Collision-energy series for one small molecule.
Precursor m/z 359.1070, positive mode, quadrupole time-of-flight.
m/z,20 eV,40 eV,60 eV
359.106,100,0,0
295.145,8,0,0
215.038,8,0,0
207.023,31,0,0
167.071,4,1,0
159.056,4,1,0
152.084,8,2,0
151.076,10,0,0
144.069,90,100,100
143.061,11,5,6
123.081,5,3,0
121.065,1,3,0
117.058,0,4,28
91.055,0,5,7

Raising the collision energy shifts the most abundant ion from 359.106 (C18H19N2O4S+) to 144.069 (C9H8N2+).
- Which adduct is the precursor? [M+H]+
- Fragmentation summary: 144.069 C9H8N2+; 143.061 C9H7N2+
- Formula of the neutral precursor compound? C18H18N2O4S
- SMILES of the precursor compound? COc1cc(S(=O)(=O)Nc2cccc3cccnc23)c(OC)cc1C
